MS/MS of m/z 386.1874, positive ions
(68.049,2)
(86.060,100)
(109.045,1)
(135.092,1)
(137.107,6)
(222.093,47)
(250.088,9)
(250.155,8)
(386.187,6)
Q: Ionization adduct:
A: [M+H]+
Q: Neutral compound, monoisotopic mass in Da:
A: 385.1802
Q: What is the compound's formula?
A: C21H24FN3O3
Q: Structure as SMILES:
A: c1(CNC(=O)C2CC(O)CN2C(=O)Cc2ccccc2F)ccncc1CC
Q: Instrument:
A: Orbitrap ID-X
Q: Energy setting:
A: NCE 30%
